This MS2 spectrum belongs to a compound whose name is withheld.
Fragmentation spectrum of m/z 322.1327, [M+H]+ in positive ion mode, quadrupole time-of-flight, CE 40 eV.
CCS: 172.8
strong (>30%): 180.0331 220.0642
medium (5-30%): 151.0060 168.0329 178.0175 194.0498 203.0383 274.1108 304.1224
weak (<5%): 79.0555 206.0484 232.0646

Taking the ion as [M+H]+, the neutral mass is 322.1327 - 1.0073 = 321.1254 Da.
Elemental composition C16H20ClN3O2 (+3.2 ppm, RDBE 8), picked from 44 formulas within 10 ppm.
Fragment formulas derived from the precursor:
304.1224 C16H19ClN3O+, loss of water (H2O)
274.1108 C15H17ClN3+, loss of CH4O2
220.0642 C11H11ClN3+, loss of C5H10O2
203.0383 C11H8ClN2+, loss of C5H13NO2
180.0331 C8H7ClN3+, loss of C8H14O2
178.0175 C8H5ClN3+, loss of C8H16O2
168.0329 C7H7ClN3+, loss of C9H14O2
Fragments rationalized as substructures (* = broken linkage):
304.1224 *C1CCOCC1C1CCCN1c1ncc(Cl)c(C)c1C#N
220.0642 *C1CCCN1c1ncc(Cl)c(C)c1C#N
180.0331 *CN(*)c1ncc(Cl)c(C)c1C#N
178.0175 *CN(*)c1ncc(Cl)c(C)c1C#N
Formula C16H20ClN3O2 - structure C1CC(O)C(C2CCCN2c2ncc(Cl)c(C)c2C#N)CO1.
